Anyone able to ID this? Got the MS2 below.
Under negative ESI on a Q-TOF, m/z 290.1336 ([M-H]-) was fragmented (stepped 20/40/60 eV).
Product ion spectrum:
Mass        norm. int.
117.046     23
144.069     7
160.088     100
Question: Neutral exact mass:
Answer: 291.1405
Question: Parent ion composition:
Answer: C15H20N3OS-
Question: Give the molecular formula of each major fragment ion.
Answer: 160.088 C9H10N3-; 144.069 C9H8N2-; 117.046 C7H5N2-
Question: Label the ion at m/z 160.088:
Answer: C9H10N3-
Question: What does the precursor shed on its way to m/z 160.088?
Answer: C6H10OS
Question: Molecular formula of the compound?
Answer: C15H21N3OS
Question: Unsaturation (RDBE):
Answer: 7
Question: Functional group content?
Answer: amide; thioether; benzene ring; imidazole
Question: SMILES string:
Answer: n1c(C(C)NC(=O)CSC(C)(C)C)[nH]c2ccccc12
Question: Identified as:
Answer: N-[(1S)-1-(1H-1,3-benzodiazol-2-yl)ethyl]-2-(tert-butylsulfanyl)acetamide
